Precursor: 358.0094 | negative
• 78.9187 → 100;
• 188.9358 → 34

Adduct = [M-H]-
Formula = C14H15BrFNO4
Precursor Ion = C14H14BrFNO4-
Fragments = 188.9358 C6H3BrFO-; 78.9187 Br-
Diagnostic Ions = 78.9187 = bromide
Smiles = CC(Oc1ccc(F)cc1Br)C(=O)N1CCC(C(=O)O)C1
Instrument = Bruker timsTOF Pro 2
Collision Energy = 60 eV
Ccs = 181.4
